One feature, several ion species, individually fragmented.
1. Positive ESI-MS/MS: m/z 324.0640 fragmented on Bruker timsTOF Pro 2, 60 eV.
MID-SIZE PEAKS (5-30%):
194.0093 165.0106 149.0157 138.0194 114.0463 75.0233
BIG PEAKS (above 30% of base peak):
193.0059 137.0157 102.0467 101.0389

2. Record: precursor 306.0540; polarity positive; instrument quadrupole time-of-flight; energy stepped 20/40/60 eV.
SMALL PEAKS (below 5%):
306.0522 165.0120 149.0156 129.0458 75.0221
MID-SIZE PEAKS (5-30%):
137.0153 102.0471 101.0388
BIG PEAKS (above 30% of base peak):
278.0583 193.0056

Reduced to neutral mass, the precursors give 323.0567 from 324.0640 as [M+H]+; 323.0573 from 306.0540 as [M+H-H2O]+.
Assigned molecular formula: C15H14ClNO5. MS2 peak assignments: from the [M+H]+ precursor, 193.0059 C10H6ClO2+, 165.0106 C9H6ClO+, 137.0157 C8H6Cl+, 102.0467 C8H6+, 101.0389 C8H5+. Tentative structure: Cc1c(C(=O)N2CCOCC2C(=O)O)oc2c(Cl)cccc12.
